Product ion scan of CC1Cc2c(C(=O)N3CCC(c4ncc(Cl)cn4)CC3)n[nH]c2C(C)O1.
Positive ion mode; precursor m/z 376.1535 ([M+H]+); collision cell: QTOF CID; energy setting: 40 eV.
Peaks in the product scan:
tall: 179.0820 [C9H11N2O2+] / 135.0559 [C7H7N2O+]
medium: 198.0801 [C9H13ClN3+]
short: 181.0532 [C9H10ClN2+] / 196.0644 [C9H11ClN3+]
Collision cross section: 193.6
